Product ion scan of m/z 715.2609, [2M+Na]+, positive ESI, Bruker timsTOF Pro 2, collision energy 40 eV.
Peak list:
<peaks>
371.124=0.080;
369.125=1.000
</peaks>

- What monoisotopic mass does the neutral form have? 346.1351
- Write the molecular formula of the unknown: C18H22N2O3S
